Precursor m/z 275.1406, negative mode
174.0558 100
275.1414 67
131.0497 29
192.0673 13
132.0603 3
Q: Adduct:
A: [M-H]-
Q: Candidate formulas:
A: C15H20N2O3 (+1.8 ppm), C13H22F2N2S (+2.5 ppm), C10H21ClN6O (+4.9 ppm), C8H17FN8O2 (+7.3 ppm); 13 CHNOPSFCl formulas within 10 ppm
Q: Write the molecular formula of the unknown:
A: C15H20N2O3
Q: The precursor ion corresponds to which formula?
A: C15H19N2O3-
Q: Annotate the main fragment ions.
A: 174.0558 C10H8NO2-; 131.0497 C9H7O-
Q: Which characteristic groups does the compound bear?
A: amide; benzene ring; morpholine
Q: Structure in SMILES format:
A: CC1CN(C(=O)CCc2ccccc2C(N)=O)CCO1
Q: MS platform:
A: Bruker timsTOF Pro 2
Q: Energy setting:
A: 20 eV
Q: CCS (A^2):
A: 162.6
